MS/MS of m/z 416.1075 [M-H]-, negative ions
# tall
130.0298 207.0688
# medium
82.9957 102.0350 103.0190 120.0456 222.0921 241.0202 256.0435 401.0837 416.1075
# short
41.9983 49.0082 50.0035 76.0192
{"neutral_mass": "417.1147", "candidate_formulas": "C23H19N3O3S (+0.2 ppm), C14H23Cl2F2N5O3 (+0.4 ppm), C17H24ClF4NO2S (-1.1 ppm), C21H21FNO5P (+1.5 ppm); 100 CHNOPSFCl formulas within 5 ppm", "formula": "C23H19N3O3S", "precursor_ion": "C23H18N3O3S-", "neutral_losses": "CH3 (a methyl radical) to 401.0837", "rdbe": "16", "groups": "amide; methoxy; benzene ring; thiophene", "smiles": "c1(-c2c(NC(=O)c3cccs3)n(-c3ccccc3)nc(C)c2=O)ccc(OC)cc1", "instrument": "Orbitrap ID-X, MSn scans merged into one pseudo-MS2", "collision_energy": "merged NCE 20/40/45/60"}
